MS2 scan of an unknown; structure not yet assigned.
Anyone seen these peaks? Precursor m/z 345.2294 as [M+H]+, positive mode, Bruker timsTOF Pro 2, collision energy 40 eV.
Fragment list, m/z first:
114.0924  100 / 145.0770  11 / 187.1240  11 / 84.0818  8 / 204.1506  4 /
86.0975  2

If [M+H]+ is correct, the neutral compound is 345.2294 - 1.0073 = 344.2221 Da.
Of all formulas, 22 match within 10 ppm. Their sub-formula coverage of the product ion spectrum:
C16H29FN4O3 -0.7 ppm, 100%
C17H33N2O3P -2.2 ppm, 100%
C19H28N4O2 +2.6 ppm, 100%
Candidate C19H28N4O2 preferred (+2.6 ppm, RDBE 8); candidates such as C16H29FN4O3 achieve the same coverage only with more heteroatom kinds.
Annotated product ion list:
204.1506 C12H18N3+, loss of C7H11NO2
187.1240 C12H15N2+, loss of C7H14N2O2
145.0770 C9H9N2+, loss of C10H20N2O2
114.0924 C6H12NO+, loss of C13H17N3O
84.0818 C5H10N+, loss of C14H19N3O2
Observed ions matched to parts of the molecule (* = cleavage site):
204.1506 *NCCc1nc2ccccc2n1C(C)C
187.1240 *CCc1nc2ccccc2n1C(C)C
114.0924 *C1COCCN1CC
Solution: 4-ethyl-N-{2-[1-(propan-2-yl)-1H-1,3-benzodiazol-2-yl]ethyl}morpholine-3-carboxamide (C19H28N4O2), SMILES CCN1CCOCC1C(=O)NCCc1nc2ccccc2n1C(C)C.
